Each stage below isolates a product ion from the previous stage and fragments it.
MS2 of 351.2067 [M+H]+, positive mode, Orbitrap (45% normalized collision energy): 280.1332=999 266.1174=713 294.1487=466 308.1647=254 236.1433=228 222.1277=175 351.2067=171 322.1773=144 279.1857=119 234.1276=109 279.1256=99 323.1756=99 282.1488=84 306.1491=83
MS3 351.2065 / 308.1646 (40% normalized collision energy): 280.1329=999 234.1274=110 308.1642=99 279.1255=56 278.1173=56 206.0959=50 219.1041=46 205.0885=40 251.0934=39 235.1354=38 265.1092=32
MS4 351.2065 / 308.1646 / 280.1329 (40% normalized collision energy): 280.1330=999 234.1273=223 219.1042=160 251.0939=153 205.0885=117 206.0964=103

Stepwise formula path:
C22H27N2O2+, minus C2H5N gives C20H22NO2+, minus C2H4 gives C18H18NO2+
{"formula": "C22H26N2O2", "np_class": "Alkaloids / Tryptophan alkaloids", "smiles": "CCOC(=O)C1=CC2(CC)CCCN3CCc4c(n1c1ccccc41)C32", "name": "vinpocetine", "reported_from": "Catharanthus roseus"}
